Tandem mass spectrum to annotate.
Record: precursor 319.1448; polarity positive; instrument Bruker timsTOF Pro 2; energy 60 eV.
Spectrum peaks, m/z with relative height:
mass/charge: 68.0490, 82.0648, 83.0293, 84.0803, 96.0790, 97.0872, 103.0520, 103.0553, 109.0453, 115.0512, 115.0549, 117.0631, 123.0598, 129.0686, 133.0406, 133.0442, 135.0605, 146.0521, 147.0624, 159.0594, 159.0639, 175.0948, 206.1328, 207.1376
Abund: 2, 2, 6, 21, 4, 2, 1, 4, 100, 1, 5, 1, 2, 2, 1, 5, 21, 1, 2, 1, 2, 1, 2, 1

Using [M+H]+, the arithmetic 319.1448 - 1.0073 gives 318.1375 Da for M.
Taking C17H19FN2O3 from the 45 candidates at 10 ppm (-1.4 ppm error, RDBE 9).
Which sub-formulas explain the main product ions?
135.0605 C9H8F+, loss of C8H12N2O3
133.0442 C9H6F+, loss of C8H14N2O3
109.0453 C7H6F+, loss of C10H14N2O3; fluorobenzyl
96.0790 C6H10N+, loss of C11H10FNO3
84.0803 C5H10N+, loss of C12H10FNO3; tetrahydropyridinium (piperidine type)
Identity: 2-({2-[(2-fluorophenyl)methyl]piperidin-1-yl}methyl)-1,3-oxazole-4-carboxylic acid, C17H19FN2O3, structure O=C(O)c1coc(CN2CCCCC2Cc2ccccc2F)n1.
